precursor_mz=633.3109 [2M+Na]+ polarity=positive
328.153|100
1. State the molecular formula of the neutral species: C17H23NO4
2. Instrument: Bruker timsTOF Pro 2
3. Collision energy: 40 eV
4. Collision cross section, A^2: 245.6
